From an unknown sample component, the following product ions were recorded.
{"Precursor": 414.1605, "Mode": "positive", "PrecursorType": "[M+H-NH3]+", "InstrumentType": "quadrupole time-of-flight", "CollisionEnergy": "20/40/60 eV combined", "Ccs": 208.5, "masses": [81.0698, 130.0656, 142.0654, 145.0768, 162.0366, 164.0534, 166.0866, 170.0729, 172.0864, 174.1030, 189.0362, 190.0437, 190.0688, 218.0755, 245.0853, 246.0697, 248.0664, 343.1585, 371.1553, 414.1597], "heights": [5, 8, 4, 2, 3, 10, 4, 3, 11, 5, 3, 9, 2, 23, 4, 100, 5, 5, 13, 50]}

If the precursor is [M+H-NH3]+, then M = 414.1605 + 16.0193 = 430.1798 Da.
Formula: C20H26N6O3S, +2.5 ppm, RDBE 11 (one of 165 candidates at 10 ppm).
Peak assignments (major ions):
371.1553 C19H23N4O2S+, loss of isocyanic acid (CHNO)
343.1585 C18H23N4OS+, loss of C2HNO2
246.0697 C12H12N3OS+, loss of C8H12N2O2
218.0755 C11H12N3S+, loss of C9H12N2O3
190.0437 C9H8N3S+, loss of C11H16N2O3
174.1030 C10H12N3+, loss of C10H12N2O3S
81.0698 C6H9+, loss of C14H15N5O3S
Annotated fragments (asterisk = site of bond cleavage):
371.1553 *C(=O)C1CCC(NC(=O)CSc2nncn2-c2ccccc2CC)CC1
343.1585 *C1CCC(NC(=O)CSc2nncn2-c2ccccc2CC)CC1
246.0697 *C(=O)CSc1nncn1-c1ccccc1CC
218.0755 *CSc1nncn1-c1ccccc1CC
Structure: CCc1ccccc1-n1cnnc1SCC(=O)NC1CCC(C(=O)NC(N)=O)CC1 (C20H26N6O3S).
